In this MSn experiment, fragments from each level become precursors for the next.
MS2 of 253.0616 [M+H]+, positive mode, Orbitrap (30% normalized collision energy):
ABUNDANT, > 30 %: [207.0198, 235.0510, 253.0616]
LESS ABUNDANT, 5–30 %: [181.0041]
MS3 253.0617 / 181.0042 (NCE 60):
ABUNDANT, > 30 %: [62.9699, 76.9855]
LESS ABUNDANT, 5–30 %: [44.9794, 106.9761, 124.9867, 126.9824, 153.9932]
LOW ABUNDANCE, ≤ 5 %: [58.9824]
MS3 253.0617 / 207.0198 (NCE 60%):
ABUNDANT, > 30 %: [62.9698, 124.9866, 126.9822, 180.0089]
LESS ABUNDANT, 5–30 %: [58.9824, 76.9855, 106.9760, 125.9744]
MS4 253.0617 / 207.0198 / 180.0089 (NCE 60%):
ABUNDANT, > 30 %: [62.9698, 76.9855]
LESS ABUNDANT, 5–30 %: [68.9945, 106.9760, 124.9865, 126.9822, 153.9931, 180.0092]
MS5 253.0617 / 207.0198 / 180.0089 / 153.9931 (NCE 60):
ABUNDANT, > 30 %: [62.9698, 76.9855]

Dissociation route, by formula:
C9H12F3N2OS+, minus C4H8O gives C5H4F3N2S+
C9H12F3N2OS+, minus C2H6O gives C7H6F3N2S+, minus CHN gives C6H5F3NS+, minus C2H2 gives C4H3F3NS+
Which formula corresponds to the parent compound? C9H11F3N2OS. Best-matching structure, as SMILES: N1(c2ncc(C(F)(F)F)s2)CCCC(O)C1.
